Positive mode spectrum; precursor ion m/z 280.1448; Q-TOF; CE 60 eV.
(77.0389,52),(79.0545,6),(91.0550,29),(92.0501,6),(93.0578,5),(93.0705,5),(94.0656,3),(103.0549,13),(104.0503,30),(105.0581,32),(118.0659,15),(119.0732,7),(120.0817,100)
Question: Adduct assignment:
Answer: [M+H]+
Question: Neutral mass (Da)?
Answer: 279.1372
Question: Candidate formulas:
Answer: C9H19ClFN7 (+0.3 ppm), C17H17N3O (+1.3 ppm), C14H18FN3O2 (-2.8 ppm); 16 CHNOPSFCl formulas within 10 ppm
Question: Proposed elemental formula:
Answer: C17H17N3O
Question: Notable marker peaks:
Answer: 77.0389 = phenyl
Question: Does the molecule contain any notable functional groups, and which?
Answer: aniline nitrogen, benzene ring
Question: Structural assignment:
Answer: Cc1ccc(-c2nnc(CN(C)c3ccccc3)o2)cc1
